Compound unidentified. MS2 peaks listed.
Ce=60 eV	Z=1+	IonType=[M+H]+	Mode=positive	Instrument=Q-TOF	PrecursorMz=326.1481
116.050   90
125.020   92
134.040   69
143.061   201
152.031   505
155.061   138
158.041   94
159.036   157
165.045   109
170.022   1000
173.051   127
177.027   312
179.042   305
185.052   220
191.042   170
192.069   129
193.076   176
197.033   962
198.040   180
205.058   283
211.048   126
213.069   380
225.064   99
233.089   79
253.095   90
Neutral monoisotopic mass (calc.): 325.1402
Based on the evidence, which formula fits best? C16H18F3N3O
What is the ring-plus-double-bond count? 8
Proposed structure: C1CCN(c2ccc(C(F)(F)F)c(C#N)c2)CC1C(=O)NCC
